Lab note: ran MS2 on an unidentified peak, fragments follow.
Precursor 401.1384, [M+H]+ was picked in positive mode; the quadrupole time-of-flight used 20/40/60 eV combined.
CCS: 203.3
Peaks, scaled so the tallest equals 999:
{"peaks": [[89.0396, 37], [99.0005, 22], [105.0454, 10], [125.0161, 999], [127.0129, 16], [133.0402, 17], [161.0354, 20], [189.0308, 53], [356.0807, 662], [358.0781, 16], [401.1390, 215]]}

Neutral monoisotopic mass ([M+H]+): 401.1384 - 1.0073 = 400.1311 Da
Mass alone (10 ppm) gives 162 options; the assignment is C20H21ClN4O3, error +2.3 ppm, RDBE 12.
Assigned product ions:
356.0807 C18H15ClN3O3+, loss of dimethylamine or ethylamine (C2H7N)
125.0161 C7H6Cl+, loss of C13H16N4O3; chlorobenzyl
89.0396 C7H5+, loss of C13H17ClN4O3
Assign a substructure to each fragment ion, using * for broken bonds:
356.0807 *CCN(Cc1ccc(Cl)cc1)C(=O)c1ccc2[nH]c(=O)c(=O)[nH]c2c1
125.0161 *Cc1ccc(Cl)cc1
89.0396 *Cc1ccc(*)cc1
ID: CN(C)CCN(Cc1ccc(Cl)cc1)C(=O)c1ccc2[nH]c(=O)c(=O)[nH]c2c1  FORMULA: C20H21ClN4O3
